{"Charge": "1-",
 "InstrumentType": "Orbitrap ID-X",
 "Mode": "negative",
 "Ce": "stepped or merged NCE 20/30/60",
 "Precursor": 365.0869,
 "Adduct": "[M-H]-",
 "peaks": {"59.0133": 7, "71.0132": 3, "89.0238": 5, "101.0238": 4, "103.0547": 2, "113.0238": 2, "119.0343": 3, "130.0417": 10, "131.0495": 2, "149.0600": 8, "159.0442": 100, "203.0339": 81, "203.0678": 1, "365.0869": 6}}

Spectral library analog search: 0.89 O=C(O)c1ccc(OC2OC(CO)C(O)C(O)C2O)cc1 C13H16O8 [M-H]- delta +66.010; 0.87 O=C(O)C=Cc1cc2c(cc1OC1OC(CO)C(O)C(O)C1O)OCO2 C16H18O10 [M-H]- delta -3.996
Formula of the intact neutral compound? C17H18O9
Which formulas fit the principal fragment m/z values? 203.0339 C11H7O4-; 159.0442 C10H7O2-; 130.0417 C9H6O-
Losses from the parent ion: C6H10O5 (an anhydrohexose) to 203.0339
What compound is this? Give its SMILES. O=C(O)C=Cc1cc2ccoc2cc1OC1OC(CO)C(O)C(O)C1O
Q: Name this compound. Psoralenoside
